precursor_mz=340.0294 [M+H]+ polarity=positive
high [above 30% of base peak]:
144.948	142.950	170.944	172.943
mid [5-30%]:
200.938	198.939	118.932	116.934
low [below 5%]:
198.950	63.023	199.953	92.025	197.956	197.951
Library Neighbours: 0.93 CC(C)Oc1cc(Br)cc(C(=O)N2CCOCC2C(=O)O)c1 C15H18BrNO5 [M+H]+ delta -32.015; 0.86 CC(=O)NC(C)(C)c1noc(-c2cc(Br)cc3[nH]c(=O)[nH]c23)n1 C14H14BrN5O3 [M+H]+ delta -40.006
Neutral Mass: 339.0219
Formula: C13H14BrN3O3
Fragments: 198.939 C7H4BrO2+; 170.944 C6H4BrO+; 142.950 C5H4Br+
Name: 3-bromo-N-(4-methyl-1,2,5-oxadiazol-3-yl)-5-(propan-2-yloxy)benzamide
Smiles: n1onc(NC(=O)c2cc(Br)cc(OC(C)C)c2)c1C
Instrument: Bruker timsTOF Pro 2
Collision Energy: 60 eV
Ccs: 173.1
